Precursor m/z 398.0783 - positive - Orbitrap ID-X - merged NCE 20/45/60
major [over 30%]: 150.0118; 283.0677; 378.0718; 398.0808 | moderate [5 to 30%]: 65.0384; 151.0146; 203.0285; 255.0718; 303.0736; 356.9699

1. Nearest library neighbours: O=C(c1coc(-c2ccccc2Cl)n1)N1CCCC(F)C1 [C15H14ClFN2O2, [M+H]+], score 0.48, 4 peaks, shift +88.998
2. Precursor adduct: [M+H]+
3. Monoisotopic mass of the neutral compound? 397.0708
4. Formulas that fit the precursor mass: C17H14F3N3O3S (+0.6 ppm), C14H15N5O7S (+4.5 ppm), C25H16ClNS (+4.6 ppm); 100 CHNOPSFCl formulas within 5 ppm
5. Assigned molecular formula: C17H14F3N3O3S
6. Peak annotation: 378.0718 C17H14F2N3O3S+, 303.0736 C16H10F3N2O+, 283.0677 C16H9F2N2O+
7. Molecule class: Pyrazoles
8. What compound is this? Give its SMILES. c1c(C(F)F)nn(-c2ccc(S(N)(=O)=O)cc2)c1-c1ccc(OC)c(F)c1
9. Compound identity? Deracoxib
